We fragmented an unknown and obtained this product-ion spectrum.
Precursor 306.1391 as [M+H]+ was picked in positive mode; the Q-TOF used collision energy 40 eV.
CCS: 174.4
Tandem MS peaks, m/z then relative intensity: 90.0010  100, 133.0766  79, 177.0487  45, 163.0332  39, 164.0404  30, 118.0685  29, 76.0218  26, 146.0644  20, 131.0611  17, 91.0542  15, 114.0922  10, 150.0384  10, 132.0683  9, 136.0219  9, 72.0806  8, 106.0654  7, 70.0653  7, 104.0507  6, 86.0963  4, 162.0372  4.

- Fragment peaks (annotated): 146.0644 C6H12NOS+, 118.0685 C5H12NS+, 114.0922 C6H12NO+, 91.0542 C7H7+, 90.0010 C2H4NOS+
- Ion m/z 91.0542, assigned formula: C7H7+
- The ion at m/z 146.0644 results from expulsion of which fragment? C8H8N4
- Anyone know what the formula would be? C14H19N5OS
- Compound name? N-(butan-2-yl)-2-{[1-(4-methylphenyl)-1H-1,2,3,4-tetrazol-5-yl]sulfanyl}acetamide
- Canonical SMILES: CCC(C)NC(=O)CSc1nnnn1-c1ccc(C)cc1
